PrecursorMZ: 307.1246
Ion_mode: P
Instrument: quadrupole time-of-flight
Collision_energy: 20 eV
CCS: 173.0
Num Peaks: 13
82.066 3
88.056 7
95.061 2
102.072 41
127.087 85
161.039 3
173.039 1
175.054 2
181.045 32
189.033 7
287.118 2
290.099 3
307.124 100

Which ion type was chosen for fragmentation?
[M+H]+
What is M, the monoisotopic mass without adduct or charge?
306.1162
Elemental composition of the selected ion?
C11H20FN4O3S+
Fragment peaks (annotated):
189.033 C6H9N2O3S+, 181.045 C5H10FN2O2S+, 127.087 C6H11N2O+, 102.072 C5H9FN+, 88.056 C4H7FN+
Assignment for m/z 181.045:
C5H10FN2O2S+
From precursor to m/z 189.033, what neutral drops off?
C5H11FN2
MolecularFormula:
C11H19FN4O3S
Rings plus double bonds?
4
Which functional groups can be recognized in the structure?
methoxy; secondary amine; sulfonamide; pyrrolidine; pyrazole
What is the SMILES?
COCCn1cc(S(=O)(=O)NCC2CC(F)CN2)cn1
